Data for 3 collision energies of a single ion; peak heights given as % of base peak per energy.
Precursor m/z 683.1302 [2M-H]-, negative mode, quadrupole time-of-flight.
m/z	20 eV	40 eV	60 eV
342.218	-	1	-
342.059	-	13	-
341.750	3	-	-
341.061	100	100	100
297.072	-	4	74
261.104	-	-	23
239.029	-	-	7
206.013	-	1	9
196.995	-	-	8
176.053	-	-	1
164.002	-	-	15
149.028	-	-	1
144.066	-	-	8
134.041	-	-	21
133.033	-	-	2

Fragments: 341.061 C14H14FN2O5S-; 297.072 C13H14FN2O3S-; 134.041 C8H5FN-
Formula: C14H15FN2O5S
Smiles: O=C(O)CC1COCCN1S(=O)(=O)c1c[nH]c2cccc(F)c12
Name: 2-{4-[(4-fluoro-1H-indol-3-yl)sulfonyl]morpholin-3-yl}acetic acid
